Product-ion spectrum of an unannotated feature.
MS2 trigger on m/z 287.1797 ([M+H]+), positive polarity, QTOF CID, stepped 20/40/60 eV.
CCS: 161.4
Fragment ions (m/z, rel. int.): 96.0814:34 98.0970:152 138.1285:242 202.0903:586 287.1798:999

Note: [M+H]+ assumed; M = 287.1797 - 1.0073 = 286.1724 Da.
Q: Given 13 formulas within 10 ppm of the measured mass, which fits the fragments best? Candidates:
C12H20F2N6 +2.3 ppm, 100%
C14H26N2O2S +3.2 ppm, 100%
C11H25ClF2N4 -4.0 ppm, 58%
C11H24F2N2O4 +7.0 ppm, 58%
C7H23FN8OS +8.6 ppm, 73%
The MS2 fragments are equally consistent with C14H26N2O2S and with C12H20F2N6; C14H26N2O2S is the formula (+3.2 ppm, RDBE 3).
Interpreting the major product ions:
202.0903 C9H16NO2S+, loss of piperidine (C5H11N)
138.1285 C9H16N+, loss of C5H11NO2S
98.0970 C6H12N+, loss of C8H15NO2S
96.0814 C6H10N+, loss of C8H17NO2S
Bond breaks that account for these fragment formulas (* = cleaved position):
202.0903 *CC1CCN(S(=O)(=O)C2CC2)CC1
98.0970 *CN1CCCCC1
96.0814 *CN1CCCCC1
The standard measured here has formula C14H26N2O2S and structure S(=O)(=O)(C1CC1)N1CCC(CN2CCCCC2)CC1.
